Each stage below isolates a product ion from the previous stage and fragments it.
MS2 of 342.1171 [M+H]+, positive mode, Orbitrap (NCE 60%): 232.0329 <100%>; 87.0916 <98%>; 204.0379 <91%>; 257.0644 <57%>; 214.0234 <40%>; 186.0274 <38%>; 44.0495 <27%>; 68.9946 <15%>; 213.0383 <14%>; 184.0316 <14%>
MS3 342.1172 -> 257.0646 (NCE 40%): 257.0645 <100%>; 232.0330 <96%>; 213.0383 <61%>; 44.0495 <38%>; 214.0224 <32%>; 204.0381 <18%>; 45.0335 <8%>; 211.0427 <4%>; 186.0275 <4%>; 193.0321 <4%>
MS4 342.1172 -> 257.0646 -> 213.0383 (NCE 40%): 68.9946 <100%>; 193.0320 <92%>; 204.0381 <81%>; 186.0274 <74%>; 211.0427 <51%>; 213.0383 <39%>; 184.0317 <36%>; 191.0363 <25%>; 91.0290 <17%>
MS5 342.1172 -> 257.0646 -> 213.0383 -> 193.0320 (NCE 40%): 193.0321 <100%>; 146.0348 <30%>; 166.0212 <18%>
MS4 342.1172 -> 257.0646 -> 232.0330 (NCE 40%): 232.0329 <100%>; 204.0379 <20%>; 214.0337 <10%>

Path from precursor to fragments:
C14H15F3N5O2+ -(C4H7NO)-> C10H8F3N4O+ -(C2H4O)-> C8H4F3N4+ -(FH)-> C8H3F2N4+
Question: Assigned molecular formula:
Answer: C14H14F3N5O2
Question: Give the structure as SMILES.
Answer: CC(=O)N1CCN(C(=O)c2cncc3[nH]c(C(F)(F)F)nc23)CC1
